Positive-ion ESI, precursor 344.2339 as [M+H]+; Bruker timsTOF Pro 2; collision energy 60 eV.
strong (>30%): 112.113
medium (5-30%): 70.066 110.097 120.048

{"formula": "C20H29N3O2", "smiles": "CC(C)N1CCCC(C(=O)N2CCC(C(N)=O)(c3ccccc3)C2)C1", "name": "3-phenyl-1-[1-(propan-2-yl)piperidine-3-carbonyl]pyrrolidine-3-carboxamide"}
